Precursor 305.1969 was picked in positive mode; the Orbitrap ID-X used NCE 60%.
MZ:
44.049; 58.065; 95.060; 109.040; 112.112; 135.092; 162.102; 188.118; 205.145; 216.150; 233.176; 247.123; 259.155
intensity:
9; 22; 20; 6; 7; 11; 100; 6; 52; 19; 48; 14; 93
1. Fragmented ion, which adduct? [M+H]+
2. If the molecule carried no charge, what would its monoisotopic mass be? 304.1899
3. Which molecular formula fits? C16H24N4O2
4. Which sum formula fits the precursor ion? C16H25N4O2+
5. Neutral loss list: C2H6O (ethanol) to 259.155
6. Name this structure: ethyl N-[1-(5,6,7,8-tetrahydroquinazolin-4-yl)piperidin-4-yl]carbamate
7. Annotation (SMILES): CCOC(=O)NC1CCN(c2ncnc3c2CCCC3)CC1
